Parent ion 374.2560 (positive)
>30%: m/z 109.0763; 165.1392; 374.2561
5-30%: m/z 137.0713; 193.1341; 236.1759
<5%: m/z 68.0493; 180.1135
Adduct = [M+H]+
Formula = C20H31N5O2
Fragments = 236.1759 C13H22N3O+, 193.1341 C11H17N2O+, 180.1135 C9H14N3O+, 165.1392 C10H17N2+, 137.0713 C7H9N2O+, 109.0763 C6H9N2+
Groups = amide, pyrazole
Smiles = Cc1nn(CC(C)C)c(C)c1CC(=O)NC(C)c1nc(C2CCCC2)no1
Instrument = Bruker timsTOF Pro 2
Collision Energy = stepped 20/40/60 eV
Ccs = 201.3
